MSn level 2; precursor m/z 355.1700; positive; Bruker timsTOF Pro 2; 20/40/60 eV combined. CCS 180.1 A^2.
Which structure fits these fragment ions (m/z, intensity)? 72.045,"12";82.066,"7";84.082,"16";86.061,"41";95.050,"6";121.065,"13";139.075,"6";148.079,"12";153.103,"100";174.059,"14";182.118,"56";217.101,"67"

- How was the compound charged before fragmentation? [M+H]+
- Formula: C17H26N2O4S
- Name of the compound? 3-(5-ethylfuran-2-yl)-N-[(1-methanesulfinylcyclobutyl)methyl]morpholine-4-carboxamide
- Proposed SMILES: C1COCC(c2ccc(CC)o2)N1C(=O)NCC1(S(C)=O)CCC1
